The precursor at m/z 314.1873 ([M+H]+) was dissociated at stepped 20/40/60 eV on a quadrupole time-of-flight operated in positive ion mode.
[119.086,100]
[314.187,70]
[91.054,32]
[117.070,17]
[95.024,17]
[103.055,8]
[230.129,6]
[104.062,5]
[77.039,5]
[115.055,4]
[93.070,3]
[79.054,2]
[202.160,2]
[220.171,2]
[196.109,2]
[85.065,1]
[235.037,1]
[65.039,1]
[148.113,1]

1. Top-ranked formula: C18H23N3O2
2. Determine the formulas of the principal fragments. 119.086 C9H11+, 117.070 C9H9+, 91.054 C7H7+
3. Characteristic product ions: 91.054 = benzyl/tropylium; 77.039 = phenyl
4. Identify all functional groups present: amide, benzene ring, pyrazole
5. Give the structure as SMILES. C(C1CCCO1)N(CCc1ccc(C)cc1)C(=O)c1cc[nH]n1
